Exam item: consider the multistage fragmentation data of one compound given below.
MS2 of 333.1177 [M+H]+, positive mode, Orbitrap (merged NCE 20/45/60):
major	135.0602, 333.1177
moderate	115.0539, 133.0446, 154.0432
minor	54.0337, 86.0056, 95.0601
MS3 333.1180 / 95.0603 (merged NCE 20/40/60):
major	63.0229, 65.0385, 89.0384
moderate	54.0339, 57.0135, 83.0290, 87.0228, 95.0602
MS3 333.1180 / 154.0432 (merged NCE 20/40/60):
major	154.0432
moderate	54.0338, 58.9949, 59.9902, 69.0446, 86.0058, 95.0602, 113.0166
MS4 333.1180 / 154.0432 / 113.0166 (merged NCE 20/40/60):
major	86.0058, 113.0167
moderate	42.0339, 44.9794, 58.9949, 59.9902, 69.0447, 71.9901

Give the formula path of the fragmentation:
C16H18FN4OS+, minus C10H10FNO gives C6H8N3S+, minus C2H3N gives C4H5N2S+
formula	C16H17FN4OS
smiles	Cc1nnc(N2CC(NC(=O)C3(c4ccc(F)cc4)CC3)C2)s1
